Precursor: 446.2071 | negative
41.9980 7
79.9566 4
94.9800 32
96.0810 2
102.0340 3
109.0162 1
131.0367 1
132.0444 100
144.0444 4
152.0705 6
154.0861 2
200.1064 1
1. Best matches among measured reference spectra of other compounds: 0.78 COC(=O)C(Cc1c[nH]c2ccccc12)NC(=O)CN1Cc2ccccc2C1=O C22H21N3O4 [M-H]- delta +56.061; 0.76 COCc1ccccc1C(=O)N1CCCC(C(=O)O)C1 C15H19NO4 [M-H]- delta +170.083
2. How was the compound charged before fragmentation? [M-H]-
3. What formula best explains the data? C26H29N3O4
4. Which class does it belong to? Organic acids and derivatives / Carboxylic acids and derivatives
5. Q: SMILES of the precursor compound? COC(=O)C(Cc1c[nH]c2ccccc12)NC(=O)C(CC(C)C)N1Cc2ccccc2C1=O
6. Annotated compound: EiM08-03966
7. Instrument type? Orbitrap ID-X
8. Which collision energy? NCE 60%
